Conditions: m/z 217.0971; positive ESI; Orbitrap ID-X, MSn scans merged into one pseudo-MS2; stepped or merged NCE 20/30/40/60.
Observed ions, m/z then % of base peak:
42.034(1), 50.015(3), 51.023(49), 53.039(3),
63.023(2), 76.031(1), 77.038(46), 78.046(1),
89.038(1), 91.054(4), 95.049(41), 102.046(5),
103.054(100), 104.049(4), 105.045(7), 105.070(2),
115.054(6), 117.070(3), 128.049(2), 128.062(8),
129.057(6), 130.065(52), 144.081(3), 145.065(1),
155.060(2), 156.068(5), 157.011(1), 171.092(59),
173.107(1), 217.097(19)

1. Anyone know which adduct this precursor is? [M+H]+
2. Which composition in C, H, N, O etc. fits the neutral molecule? C12H12N2O2
3. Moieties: carboxylic acid; benzene ring; pyrazole
4. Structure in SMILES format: Cc1nn(CC(=O)O)cc1-c1ccccc1
5. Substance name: 2-(3-methyl-4-phenyl-1H-pyrazol-1-yl)acetic acid
